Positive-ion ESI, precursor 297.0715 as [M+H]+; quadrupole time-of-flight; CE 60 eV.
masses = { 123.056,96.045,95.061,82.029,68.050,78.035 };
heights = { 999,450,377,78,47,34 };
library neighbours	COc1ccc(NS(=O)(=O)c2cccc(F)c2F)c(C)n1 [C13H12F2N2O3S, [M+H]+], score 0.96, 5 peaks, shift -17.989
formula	C13H13FN2O3S
groups	methoxy; sulfonamide; benzene ring; pyridine; aryl fluoride
smiles	O=S(=O)(Nc1ccc(OC)nc1C)c1ccc(F)cc1
